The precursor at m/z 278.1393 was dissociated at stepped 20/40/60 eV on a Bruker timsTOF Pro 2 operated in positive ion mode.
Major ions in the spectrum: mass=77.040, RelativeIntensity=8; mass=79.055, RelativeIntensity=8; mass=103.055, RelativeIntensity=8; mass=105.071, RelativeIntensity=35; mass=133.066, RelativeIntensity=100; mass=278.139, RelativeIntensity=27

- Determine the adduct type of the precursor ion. [M+H]+
- Possible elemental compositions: C15H19NO4 (+2.2 ppm), C16H15N5 (-2.6 ppm), C10H20ClN5O2 (+5.3 ppm); 16 CHNOPSFCl formulas within 10 ppm
- Give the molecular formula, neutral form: C15H19NO4
- Composition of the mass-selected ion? C15H20NO4+
- 2D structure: Cc1ccc(C(=O)N2CCC(O)(C(=O)O)CC2)c(C)c1
